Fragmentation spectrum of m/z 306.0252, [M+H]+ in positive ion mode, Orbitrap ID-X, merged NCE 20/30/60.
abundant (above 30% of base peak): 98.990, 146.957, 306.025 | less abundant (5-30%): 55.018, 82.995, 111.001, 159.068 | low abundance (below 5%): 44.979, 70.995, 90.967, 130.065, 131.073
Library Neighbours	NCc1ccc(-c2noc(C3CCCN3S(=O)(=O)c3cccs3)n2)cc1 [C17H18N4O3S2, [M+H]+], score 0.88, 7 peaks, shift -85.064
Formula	C14H11NO3S2
Precursor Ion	C14H12NO3S2+
Smiles	O=S(=O)(c1cccs1)n1c(=O)cc(C)c2ccccc21
